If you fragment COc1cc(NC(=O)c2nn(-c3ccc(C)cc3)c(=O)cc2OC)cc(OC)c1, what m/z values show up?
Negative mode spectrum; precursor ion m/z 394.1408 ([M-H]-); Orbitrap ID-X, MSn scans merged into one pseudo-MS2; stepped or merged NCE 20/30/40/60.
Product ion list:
215.0825 999 C12H11N2O2-
50.0033 765
40.0190 178
82.0296 152
394.1431 55
65.9984 53
156.0454 37
52.0190 33
188.0716 20
